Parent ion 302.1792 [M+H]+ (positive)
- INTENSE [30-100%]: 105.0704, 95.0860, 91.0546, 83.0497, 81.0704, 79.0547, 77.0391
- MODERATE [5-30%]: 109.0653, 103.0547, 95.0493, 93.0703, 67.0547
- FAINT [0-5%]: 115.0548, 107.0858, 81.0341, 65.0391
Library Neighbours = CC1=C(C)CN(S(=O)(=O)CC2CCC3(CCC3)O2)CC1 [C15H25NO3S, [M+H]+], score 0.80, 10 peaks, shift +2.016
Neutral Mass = 301.1712
Formula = C15H27NO3S
Precursor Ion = C15H28NO3S+
Fragments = 105.0704 C8H9+; 95.0860 C7H11+; 93.0703 C7H9+; 91.0546 C7H7+; 83.0497 C5H7O+; 81.0704 C6H9+; 79.0547 C6H7+; 77.0391 C6H5+
Rdbe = 3
Smiles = CCS(=O)(=O)CC(C)NC1C2CCOC2C12CCCC2
Instrument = Bruker timsTOF Pro 2
Collision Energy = 60 eV
Ccs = 170.1
